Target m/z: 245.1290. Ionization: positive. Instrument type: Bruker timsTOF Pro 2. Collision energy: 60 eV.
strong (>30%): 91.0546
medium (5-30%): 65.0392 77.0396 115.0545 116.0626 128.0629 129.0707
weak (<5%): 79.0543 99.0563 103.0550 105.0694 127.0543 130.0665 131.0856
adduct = [M+H-NH3]+
neutral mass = 261.1477
candidate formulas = C14H19N3O2 (+2.1 ppm), C12H24NO3P (-4.2 ppm), C9H19F4N3O (+7.1 ppm); 8 CHNOPSFCl formulas within 10 ppm
formula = C14H19N3O2
precursor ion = C14H17N2O2+
rdbe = 7
smiles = CC(C(=O)NC(N)=O)N1CCC(c2ccccc2)C1
